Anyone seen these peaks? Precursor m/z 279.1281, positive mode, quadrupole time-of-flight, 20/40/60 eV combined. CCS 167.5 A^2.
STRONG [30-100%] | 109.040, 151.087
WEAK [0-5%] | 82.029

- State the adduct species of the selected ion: [M+H]+
- Candidate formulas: C13H18N4OS (+2.5 ppm), C8H13F3N8 (-2.5 ppm), C15H19ClN2O (+8.0 ppm); 21 CHNOPSFCl formulas within 10 ppm
- Give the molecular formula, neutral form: C13H18N4OS
- Assign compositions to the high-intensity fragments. 151.087 C8H11N2O+, 109.040 C5H5N2O+
- Assign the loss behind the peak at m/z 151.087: C5H8N2S
- Proposed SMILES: Cc1nn(C(C)C)cc1C(=O)N(C)Cc1nccs1
